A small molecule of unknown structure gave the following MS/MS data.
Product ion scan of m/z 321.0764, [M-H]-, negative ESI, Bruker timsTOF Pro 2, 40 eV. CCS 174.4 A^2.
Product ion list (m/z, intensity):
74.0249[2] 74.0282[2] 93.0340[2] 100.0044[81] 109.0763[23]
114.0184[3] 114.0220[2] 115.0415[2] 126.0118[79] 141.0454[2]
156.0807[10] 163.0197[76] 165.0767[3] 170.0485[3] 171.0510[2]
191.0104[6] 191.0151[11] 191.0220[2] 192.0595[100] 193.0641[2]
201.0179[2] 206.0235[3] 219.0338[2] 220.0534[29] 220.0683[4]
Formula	C14H15ClN4O3
Smiles	CCCc1c(C(=O)NCC(=O)O)nnn1-c1cccc(Cl)c1
